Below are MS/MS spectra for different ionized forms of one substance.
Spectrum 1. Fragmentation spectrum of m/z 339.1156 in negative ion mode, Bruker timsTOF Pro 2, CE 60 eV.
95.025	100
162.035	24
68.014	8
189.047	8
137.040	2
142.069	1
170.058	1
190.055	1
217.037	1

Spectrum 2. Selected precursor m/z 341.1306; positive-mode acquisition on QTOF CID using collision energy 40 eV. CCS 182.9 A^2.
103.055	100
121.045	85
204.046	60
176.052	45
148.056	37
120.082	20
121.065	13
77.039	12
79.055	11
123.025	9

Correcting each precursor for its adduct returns 340.1229 from 339.1156 as [M-H]-, 340.1233 from 341.1306 as [M+H]+.
What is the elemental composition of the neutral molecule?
C19H17FN2O3
Which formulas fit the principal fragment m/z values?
from the [M-H]- precursor, 189.047 C10H6FN2O-; 95.025 C4H3N2O-; 68.014 C3H2NO-
Give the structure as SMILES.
O=C(Cc1coc(-c2ccc(F)cc2)n1)NC(CO)c1ccccc1
